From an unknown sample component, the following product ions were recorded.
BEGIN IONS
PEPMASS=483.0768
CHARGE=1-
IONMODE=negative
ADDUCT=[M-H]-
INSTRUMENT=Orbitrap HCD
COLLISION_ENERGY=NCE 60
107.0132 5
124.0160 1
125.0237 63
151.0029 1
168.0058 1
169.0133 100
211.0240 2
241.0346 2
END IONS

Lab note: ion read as [M-H]-, so M = 483.0768 + 1.0073 = 484.0841 Da.
Filtering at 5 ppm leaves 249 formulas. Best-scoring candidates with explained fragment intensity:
C17H23ClF5O6P 0.0 ppm, 100%
C19H15F3N4O8 -0.3 ppm, 100%
C21H21FO10S +0.3 ppm, 100%
C14H21N4O13P -0.4 ppm, 100%
C20H20O14 -2.5 ppm, 99%
Fragment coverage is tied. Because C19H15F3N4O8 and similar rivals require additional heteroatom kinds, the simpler C20H20O14 is chosen (-2.5 ppm; RDBE 11).
Subformula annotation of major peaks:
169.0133 C7H5O5-, loss of C13H14O9; gallate
125.0237 C6H5O3-, loss of C14H14O11
107.0132 C6H3O2-, loss of C14H16O12
Identified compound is Hamamelitannin; C20H20O14; C(=O)(OCC1(O)C(O)OC(COC(=O)c2cc(O)c(O)c(O)c2)C1O)c1cc(O)c(O)c(O)c1
What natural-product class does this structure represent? Shikimates and Phenylpropanoids > Phenolic acids (C6-C1) > Gallotannins
Reported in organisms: Hamamelis virginiana, Castanea crenata
